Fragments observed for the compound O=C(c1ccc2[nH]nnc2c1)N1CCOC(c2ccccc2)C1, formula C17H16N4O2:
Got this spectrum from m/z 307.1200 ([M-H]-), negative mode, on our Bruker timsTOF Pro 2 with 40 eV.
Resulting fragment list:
- major (> 30 %): 90.0347 / 307.1198 [C17H15N4O2-]
- moderate (5–30 %): 89.0270 / 117.0214 / 117.0328 [C8H5O-] / 132.0815 [C9H10N-]
- minor (≤ 5 %): 88.0189 / 118.0299 / 119.0493 [C8H7O-] / 131.0367 [C6H3N4-] / 173.0471 [C8H5N4O-] / 279.1143
